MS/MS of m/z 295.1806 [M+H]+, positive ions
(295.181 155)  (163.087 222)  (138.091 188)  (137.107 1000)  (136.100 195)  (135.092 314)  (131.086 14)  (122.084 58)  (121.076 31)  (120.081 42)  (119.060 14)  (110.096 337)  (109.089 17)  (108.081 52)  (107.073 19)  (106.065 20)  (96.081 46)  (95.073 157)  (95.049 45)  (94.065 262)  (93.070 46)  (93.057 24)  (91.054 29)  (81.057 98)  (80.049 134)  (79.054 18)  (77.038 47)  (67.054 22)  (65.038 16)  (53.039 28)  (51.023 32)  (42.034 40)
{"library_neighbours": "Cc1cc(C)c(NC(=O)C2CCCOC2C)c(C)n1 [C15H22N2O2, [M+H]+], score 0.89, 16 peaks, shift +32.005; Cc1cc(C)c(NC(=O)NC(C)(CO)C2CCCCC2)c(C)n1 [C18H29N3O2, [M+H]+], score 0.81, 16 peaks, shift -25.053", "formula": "C19H22N2O", "rdbe": "10", "smiles": "Cc1cc(C)c(NC(=O)C2CC2c2ccccc2C)c(C)n1", "instrument": "Orbitrap ID-X, MSn scans merged into one pseudo-MS2", "collision_energy": "merged NCE 20/40/45/60"}
